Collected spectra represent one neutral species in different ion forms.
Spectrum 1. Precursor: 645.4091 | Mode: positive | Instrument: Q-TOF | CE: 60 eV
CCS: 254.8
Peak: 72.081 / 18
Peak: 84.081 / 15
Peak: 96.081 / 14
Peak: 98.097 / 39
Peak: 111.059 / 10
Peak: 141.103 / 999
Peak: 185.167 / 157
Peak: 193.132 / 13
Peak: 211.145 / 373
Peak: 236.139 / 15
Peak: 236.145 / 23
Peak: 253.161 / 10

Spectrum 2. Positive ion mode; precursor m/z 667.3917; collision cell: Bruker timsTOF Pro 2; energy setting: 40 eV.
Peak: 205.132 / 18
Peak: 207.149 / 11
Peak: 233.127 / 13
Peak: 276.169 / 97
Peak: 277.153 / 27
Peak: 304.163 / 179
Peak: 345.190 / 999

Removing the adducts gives 322.2009 from 645.4091 as [2M+H]+, 322.2012 from 667.3917 as [2M+Na]+.
Question: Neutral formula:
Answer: C16H26N4O3
Question: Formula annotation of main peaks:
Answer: from the [2M+Na]+ precursor, 345.190 C16H26N4NaO3+
Question: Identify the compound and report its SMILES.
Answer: Cc1noc(C)c1NC(=O)N1CCCC(CNC(=O)C(C)C)C1
Question: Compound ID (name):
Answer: N-(3,5-dimethyl-1,2-oxazol-4-yl)-3-[(2-methylpropanamido)methyl]piperidine-1-carboxamide
